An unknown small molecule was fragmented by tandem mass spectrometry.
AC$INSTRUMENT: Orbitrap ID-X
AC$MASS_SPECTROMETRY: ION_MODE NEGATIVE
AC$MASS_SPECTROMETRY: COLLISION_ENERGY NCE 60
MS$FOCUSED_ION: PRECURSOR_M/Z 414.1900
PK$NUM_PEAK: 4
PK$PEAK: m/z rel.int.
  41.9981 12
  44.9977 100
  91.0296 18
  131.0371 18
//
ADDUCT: [M+HCOO]-
FORMULA: C18H23N7O2
SMILES: O=C(NCC12CCCC1CN(c1ccc3nnnn3n1)C2)C1=CCOCC1
